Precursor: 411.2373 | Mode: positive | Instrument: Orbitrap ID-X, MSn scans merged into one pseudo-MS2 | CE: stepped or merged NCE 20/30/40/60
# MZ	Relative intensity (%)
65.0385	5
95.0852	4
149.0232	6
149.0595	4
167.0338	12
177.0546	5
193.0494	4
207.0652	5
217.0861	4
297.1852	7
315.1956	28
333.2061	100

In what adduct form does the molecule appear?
[M+H]+
Elemental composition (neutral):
C22H34O7
Sum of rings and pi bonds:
6
Which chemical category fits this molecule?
Lipids and lipid-like molecules > Fatty Acyls > Fatty alcohols
How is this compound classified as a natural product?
Shikimates and Phenylpropanoids > Phenolic acids (C6-C1)
Structural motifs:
carboxylic acid; ester; phenol; alcohol; benzene ring; long alkyl chain
Name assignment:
2-[(2R,12S)-2-acetyloxy-12-hydroxytridecyl]-4,6-dihydroxybenzoic acid
Which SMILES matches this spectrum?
C(C)(=O)OC(CCCCCCCCCC(C)O)Cc1cc(O)cc(O)c1C(=O)O
Organisms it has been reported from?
Ononis viscosa
